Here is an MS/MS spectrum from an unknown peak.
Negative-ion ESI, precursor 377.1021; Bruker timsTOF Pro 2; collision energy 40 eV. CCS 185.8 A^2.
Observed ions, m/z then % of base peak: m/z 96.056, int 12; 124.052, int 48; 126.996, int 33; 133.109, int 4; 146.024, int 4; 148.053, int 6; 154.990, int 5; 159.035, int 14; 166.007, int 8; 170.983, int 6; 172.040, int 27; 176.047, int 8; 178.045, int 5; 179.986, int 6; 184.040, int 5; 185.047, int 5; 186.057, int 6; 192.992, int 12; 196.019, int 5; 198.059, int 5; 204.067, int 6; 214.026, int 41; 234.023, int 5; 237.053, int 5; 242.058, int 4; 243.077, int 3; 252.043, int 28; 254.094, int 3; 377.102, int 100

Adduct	[M-H]-
Formula	C17H19ClN4O4
Groups	amide; phenol; aniline nitrogen; benzene ring; morpholine; aryl chloride
Smiles	Cn1ccnc(NCC2CN(C(=O)c3cc(O)ccc3Cl)CCO2)c1=O
Name	3-({[4-(2-chloro-5-hydroxybenzoyl)morpholin-2-yl]methyl}amino)-1-methyl-1,2-dihydropyrazin-2-one
